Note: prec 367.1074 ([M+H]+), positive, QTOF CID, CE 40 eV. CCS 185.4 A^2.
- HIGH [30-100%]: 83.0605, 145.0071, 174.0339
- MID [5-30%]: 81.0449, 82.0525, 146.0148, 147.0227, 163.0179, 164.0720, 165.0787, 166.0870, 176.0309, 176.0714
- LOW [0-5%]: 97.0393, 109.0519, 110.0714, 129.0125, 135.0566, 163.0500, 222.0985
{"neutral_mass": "366.0998", "formula": "C15H18N4O5S", "fragments": "176.0714 C10H10NO2+, 146.0148 C4H6N2O2S+, 145.0071 C4H5N2O2S+, 83.0605 C4H7N2+, 82.0525 C4H6N2+", "smiles": "Cn1cnc(S(=O)(=O)NCC(=O)Nc2ccc3c(c2)OCCCO3)c1", "name": "N-(3,4-dihydro-2H-1,5-benzodioxepin-7-yl)-2-(1-methyl-1H-imidazole-4-sulfonamido)acetamide"}
